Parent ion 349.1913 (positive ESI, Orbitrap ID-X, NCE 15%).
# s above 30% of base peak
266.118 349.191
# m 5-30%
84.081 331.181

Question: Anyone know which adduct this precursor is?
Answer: [M+H]+
Question: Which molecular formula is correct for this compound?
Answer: C22H24N2O2
Question: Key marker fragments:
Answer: 84.081 = tetrahydropyridinium (piperidine type)
Question: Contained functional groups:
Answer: alcohol, methoxy, secondary amine, benzene ring, pyridine, piperidine
Question: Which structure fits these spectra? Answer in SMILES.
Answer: COc1ccc(-c2cc(C(O)C3CCCCN3)c3ccccc3n2)cc1
